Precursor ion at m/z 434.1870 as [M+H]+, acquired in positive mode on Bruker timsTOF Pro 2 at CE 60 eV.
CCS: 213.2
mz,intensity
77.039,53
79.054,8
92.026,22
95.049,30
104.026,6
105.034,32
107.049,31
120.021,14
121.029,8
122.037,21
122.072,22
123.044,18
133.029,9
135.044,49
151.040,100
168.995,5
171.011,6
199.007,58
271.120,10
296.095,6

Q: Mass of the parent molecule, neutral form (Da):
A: 433.1784
Q: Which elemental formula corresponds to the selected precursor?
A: C20H28N5O4S+
Q: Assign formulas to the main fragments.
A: 271.120 C14H15N4O2+; 135.044 C8H7O2+; 133.029 C8H5O2+; 122.072 C6H8N3+; 107.049 C7H7O+; 105.034 C7H5O+; 92.026 C4H2N3+; 77.039 C6H5+
Q: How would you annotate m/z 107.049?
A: C7H7O+
Q: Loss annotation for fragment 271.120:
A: C6H13NO2S
Q: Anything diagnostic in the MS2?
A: 135.044 = methylenedioxybenzyl or methoxybenzoyl; 105.034 = benzoyl; 77.039 = phenyl
Q: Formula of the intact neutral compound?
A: C20H27N5O4S
Q: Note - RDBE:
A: 10
Q: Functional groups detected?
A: amide; methoxy; sulfonamide; benzene ring; piperidine
Q: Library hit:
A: 4-methoxy-3-[(2-methylpiperidin-1-yl)sulfonyl]-N-({5H,6H,7H-pyrrolo[2,1-c][1,2,4]triazol-3-yl}methyl)benzamide
Q: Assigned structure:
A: COc1ccc(C(=O)NCc2nnc3n2CCC3)cc1S(=O)(=O)N1CCCCC1C
